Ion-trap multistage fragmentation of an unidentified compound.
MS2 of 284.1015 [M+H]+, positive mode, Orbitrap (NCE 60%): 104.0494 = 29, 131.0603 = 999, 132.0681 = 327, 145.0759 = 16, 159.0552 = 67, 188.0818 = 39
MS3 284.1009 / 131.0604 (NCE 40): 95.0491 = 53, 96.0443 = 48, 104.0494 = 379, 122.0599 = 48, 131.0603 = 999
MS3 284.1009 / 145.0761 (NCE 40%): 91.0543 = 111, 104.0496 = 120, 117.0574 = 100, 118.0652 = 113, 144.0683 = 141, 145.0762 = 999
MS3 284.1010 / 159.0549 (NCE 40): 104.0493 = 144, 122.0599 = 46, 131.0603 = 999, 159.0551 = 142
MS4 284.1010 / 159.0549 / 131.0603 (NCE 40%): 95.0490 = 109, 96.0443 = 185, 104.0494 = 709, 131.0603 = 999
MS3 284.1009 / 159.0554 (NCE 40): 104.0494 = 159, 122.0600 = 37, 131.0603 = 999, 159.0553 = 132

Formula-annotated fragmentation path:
C13H13F3N3O+, minus C5H6F3NO gives C8H7N2+
C13H13F3N3O+, minus C4H6F3N gives C9H7N2O+, minus CO gives C8H7N2+
Neutral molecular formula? C13H12F3N3O. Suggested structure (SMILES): O=C(Cc1c[nH]c2ncccc12)N1CC(C(F)(F)F)C1.
